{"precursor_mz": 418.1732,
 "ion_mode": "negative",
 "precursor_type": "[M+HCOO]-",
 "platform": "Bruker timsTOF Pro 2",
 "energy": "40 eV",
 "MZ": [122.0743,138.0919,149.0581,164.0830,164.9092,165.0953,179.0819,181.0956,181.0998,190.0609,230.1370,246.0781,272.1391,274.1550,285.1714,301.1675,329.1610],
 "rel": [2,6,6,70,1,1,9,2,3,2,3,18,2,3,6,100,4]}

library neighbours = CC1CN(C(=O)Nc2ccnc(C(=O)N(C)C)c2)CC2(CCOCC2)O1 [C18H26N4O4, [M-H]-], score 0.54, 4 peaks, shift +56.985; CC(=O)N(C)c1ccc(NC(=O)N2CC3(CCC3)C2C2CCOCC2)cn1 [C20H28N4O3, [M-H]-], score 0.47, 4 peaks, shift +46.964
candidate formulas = C18H23N5O4 (0.0 ppm), C19H24FN5S (+3.6 ppm), C15H33Cl2N3OS (+7.7 ppm), C16H30F3NOS2 (+7.8 ppm), C12H29FN5O3PS (+10.0 ppm); 65 CHNOPSFCl formulas within 10 ppm
formula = C18H23N5O4
fragments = 301.1675 C16H21N4O2-; 179.0819 C9H11N2O2-; 164.0830 C8H10N3O-
smiles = CC(=O)N(C)c1ccc(NC(=O)N2CC(=O)NC(=O)C23CCCCC3)cn1
